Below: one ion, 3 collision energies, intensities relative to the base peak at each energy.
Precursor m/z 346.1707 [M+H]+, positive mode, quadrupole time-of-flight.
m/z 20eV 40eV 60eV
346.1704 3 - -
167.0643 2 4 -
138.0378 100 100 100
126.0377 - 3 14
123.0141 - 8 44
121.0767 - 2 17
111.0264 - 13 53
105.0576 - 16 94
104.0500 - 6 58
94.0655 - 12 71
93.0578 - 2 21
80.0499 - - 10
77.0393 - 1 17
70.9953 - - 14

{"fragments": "138.0378 C7H8NS+, 126.0377 C6H8NS+, 123.0141 C6H5NS+, 121.0767 C7H9N2+, 105.0576 C7H7N+, 104.0500 C7H6N+, 94.0655 C6H8N+, 93.0578 C6H7N+", "formula": "C17H23N5OS", "smiles": "CN1C(=O)CC(CNCc2cnc(C3CC3)s2)C1c1cnn(C)c1"}
